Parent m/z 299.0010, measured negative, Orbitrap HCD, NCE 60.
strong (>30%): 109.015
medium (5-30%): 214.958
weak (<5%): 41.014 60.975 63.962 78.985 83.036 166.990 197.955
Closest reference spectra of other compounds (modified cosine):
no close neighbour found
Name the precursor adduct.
[M-H]-
So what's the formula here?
C10H9ClN4O3S
Product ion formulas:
214.958 C8H4ClO3S-, 109.015 C3HN4O-, 83.036 C2H3N4-, 63.962 O2S-
Double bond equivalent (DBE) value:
8
Which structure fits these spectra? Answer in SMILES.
O=C(CS(=O)(=O)c1ccc(Cl)cc1)Nc1ncn[nH]1
